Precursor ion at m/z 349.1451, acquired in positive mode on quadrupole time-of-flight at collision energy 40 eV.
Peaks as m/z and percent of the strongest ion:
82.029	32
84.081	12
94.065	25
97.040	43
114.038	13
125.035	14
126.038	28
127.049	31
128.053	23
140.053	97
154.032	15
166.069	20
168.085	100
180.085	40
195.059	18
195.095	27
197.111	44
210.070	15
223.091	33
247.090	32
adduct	[M+H]+
formula	C15H20N6O2S
smiles	Cc1nc(C2CCCN(C(=O)c3cn(CC(N)=O)nn3)C2)sc1C
